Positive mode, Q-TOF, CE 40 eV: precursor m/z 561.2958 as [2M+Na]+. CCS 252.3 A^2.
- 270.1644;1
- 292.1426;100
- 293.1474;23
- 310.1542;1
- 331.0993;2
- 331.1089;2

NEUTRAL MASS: 269.1528
FORMULA: C16H19N3O
FRAGMENTS: 292.1426 C16H19N3NaO+
RDBE: 9
